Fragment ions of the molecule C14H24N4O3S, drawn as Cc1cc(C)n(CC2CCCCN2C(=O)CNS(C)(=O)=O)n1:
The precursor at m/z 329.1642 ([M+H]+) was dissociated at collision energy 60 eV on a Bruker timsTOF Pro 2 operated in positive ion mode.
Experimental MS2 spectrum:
MEDIUM (5-30%): 70.066, 81.071, 108.081, 125.107, 126.092. TALL (>30%): 82.066, 98.097, 153.103.
Collision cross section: 169.3
